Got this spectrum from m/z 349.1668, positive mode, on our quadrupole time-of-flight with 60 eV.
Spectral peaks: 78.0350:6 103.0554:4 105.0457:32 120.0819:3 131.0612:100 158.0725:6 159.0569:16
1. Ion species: [M+H]+
2. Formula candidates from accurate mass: C13H26F2O8 (-0.1 ppm), C20H20N4O2 (+2.6 ppm), C10H26F2N6OS2 (+5.1 ppm), C17H24N4O2S (-7.1 ppm), C17H21F5N2 (-8.5 ppm); 60 CHNOPSFCl formulas within 10 ppm
3. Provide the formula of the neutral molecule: C20H20N4O2
4. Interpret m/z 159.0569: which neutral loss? C11H14N2O
5. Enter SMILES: Cc1ccccc1C1C(=O)NCCN1C(=O)Cc1cn2ccccc2n1
